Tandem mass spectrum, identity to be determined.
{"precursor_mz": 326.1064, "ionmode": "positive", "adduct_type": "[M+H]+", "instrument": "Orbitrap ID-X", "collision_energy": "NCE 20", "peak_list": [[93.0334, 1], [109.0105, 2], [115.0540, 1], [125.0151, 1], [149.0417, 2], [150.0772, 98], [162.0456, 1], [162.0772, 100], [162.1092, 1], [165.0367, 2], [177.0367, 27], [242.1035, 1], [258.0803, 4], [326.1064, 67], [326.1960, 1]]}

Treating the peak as [M+H]+ leaves a neutral of 326.1064 - 1.0073 = 325.0991 Da.
Exam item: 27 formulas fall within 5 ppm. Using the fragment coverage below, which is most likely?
C13H13F2N5O3 +1.5 ppm, 86%
C16H15N5OS -1.9 ppm, 99%
C11H15F4N5S +2.1 ppm, 87%
C16H12FN5O2 +5.0 ppm, 86%
m/z 177.0367 -> C10H9OS+ (from C16H15N5OS); no match within C11H15F4N5S.
Formula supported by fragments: C16H15N5OS, -1.9 ppm, RDBE 12.
Main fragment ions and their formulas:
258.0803 C12H12N5S+, loss of C4H4O
177.0367 C10H9OS+, loss of C6H7N5
162.0772 C7H8N5+, loss of C9H8OS
150.0772 C6H8N5+, loss of C10H8OS
Identified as Cn1cnc2c(NCC(c3ccsc3)c3ccco3)ncnc21 (molecular formula C16H15N5OS).
